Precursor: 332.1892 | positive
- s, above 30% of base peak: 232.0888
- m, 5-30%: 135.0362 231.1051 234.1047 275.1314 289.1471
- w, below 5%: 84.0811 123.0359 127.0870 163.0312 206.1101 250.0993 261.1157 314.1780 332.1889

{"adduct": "[M+H]+", "formula": "C17H22FN5O", "precursor_ion": "C17H23FN5O+", "fragments": "275.1314 C14H16FN4O+, 232.0888 C12H11FN3O+, 231.1051 C12H12FN4+", "groups": "amide; secondary amine; benzene ring; aryl fluoride", "smiles": "CC(C)c1nc(C(=O)N2CCCNCC2)nn1-c1ccccc1F", "instrument": "Bruker timsTOF Pro 2", "collision_energy": "40 eV", "ccs": "179.8"}
